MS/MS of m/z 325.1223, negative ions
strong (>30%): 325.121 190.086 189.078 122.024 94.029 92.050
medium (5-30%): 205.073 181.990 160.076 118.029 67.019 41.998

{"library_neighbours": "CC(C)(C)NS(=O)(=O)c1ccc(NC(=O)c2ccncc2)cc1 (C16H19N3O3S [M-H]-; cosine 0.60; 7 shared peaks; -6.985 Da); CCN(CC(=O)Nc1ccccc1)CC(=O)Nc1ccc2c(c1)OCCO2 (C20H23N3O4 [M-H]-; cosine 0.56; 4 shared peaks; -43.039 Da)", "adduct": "[M-H]-", "neutral_mass": "326.1300", "formula": "C15H22N2O4S", "fragments": "190.086 C11H12NO2-; 189.078 C11H11NO2-; 181.990 C7H4NO3S-; 118.029 C7H4NO-; 94.029 C5H4NO-; 92.050 C6H6N-; 67.019 C4H3O-; 41.998 CNO-", "diagnostic_ions": "41.998 = cyanate", "rdbe": "6", "smiles": "CC(C)(C)NS(=O)(=O)c1ccc(NC(=O)C2CCCO2)cc1", "instrument": "Orbitrap ID-X, MSn scans merged into one pseudo-MS2", "collision_energy": "NCE 20/40/45/60 merged"}
